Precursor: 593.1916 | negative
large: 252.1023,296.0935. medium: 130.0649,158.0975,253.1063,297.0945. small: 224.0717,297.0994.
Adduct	[2M-H]-
Formula	C17H15NO4
Precursor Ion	C34H29N2O8-
Fragments	296.0935 C17H14NO4-; 252.1023 C16H14NO2-; 224.0717 C14H10NO2-; 158.0975 C11H12N-; 130.0649 C9H8N-
Smiles	C1CCC12CN(C(=O)c1cc(C(=O)O)co1)c1ccccc12
Instrument	Bruker timsTOF Pro 2
Collision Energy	20/40/60 eV combined
Ccs	244.4
